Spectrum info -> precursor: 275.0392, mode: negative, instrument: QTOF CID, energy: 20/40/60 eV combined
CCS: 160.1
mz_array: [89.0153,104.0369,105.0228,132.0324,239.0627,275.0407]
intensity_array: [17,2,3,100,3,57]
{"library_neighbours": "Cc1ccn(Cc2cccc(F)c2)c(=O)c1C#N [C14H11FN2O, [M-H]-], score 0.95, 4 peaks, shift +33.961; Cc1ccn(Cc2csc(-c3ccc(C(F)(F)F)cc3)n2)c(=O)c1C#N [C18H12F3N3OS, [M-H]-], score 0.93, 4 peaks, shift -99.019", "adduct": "[M-H]-", "candidate_formulas": "C14H10ClFN2O (-0.3 ppm), C7H9F5N4S (-1.2 ppm), C8H11F3O7 (+2.9 ppm), C14H12O4S (+3.1 ppm), C15H13FS2 (+8.0 ppm); 44 CHNOPSFCl formulas within 10 ppm", "formula": "C14H10ClFN2O", "fragments": "132.0324 C7H4N2O-", "smiles": "Cc1ccn(Cc2ccc(F)cc2Cl)c(=O)c1C#N"}
